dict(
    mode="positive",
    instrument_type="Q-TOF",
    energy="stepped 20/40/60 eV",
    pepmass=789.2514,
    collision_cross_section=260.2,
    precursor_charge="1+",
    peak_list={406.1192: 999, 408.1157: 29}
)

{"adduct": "[2M+Na]+", "formula": "C17H22FN3O4S", "rdbe": "8"}
